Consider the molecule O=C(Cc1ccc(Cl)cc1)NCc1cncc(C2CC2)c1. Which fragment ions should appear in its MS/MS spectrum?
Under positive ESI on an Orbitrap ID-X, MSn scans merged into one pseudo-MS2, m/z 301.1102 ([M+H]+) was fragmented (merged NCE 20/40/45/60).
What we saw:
79.054, 4; 89.038, 5; 90.046, 3; 105.070, 10; 117.057, 12; 125.015, 16; 131.073, 3; 132.080, 31; 133.088, 8; 147.091, 7; 149.107, 17; 301.110, 100
